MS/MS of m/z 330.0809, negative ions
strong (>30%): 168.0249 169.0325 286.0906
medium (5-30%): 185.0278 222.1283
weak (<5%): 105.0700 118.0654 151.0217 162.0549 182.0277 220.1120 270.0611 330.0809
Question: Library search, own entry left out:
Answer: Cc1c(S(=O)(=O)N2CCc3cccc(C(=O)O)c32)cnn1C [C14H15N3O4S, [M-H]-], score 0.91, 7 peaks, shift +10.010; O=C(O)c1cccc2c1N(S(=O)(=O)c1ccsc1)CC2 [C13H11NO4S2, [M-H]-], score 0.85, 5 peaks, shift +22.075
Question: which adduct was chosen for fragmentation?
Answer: [M-H]-
Question: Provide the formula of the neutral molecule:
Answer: C17H17NO4S
Question: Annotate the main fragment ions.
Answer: 286.0906 C16H16NO2S-; 169.0325 C8H9O2S-; 168.0249 C8H8O2S-; 151.0217 C8H7OS-; 118.0654 C8H8N-
Question: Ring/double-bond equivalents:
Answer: 10
Question: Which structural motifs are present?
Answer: carboxylic acid; aniline nitrogen; sulfonamide; benzene ring
Question: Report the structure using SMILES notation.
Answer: Cc1ccc(C)c(S(=O)(=O)N2CCc3cccc(C(=O)O)c32)c1
Question: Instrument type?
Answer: Bruker timsTOF Pro 2
Question: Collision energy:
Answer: 20 eV
Question: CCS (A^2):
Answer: 191.5
